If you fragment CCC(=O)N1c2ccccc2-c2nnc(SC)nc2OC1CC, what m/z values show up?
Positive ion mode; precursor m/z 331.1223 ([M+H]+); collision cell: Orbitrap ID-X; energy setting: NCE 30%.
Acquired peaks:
275.0962,1.00 258.0694,0.50 171.0678,0.25 227.0927,0.20 143.0729,0.16 217.0544,0.12 247.1013,0.10 257.0855,0.08
